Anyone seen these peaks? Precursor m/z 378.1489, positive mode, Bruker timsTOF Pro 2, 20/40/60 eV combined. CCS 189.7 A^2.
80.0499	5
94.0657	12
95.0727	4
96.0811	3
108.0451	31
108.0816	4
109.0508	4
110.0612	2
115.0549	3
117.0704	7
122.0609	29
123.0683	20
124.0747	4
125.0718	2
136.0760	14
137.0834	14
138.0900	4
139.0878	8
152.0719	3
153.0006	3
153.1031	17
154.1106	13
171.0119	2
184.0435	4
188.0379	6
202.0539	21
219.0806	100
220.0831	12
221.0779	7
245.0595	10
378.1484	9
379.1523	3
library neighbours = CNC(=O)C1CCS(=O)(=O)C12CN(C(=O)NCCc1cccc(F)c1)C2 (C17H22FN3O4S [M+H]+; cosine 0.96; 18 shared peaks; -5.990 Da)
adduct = [M+H]+
neutral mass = 377.1409
formula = C18H23N3O4S
precursor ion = C18H24N3O4S+
smiles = C1CC(C(=O)NC)C2(CN(C(=O)NC3Cc4ccccc4C3)C2)S1(=O)=O
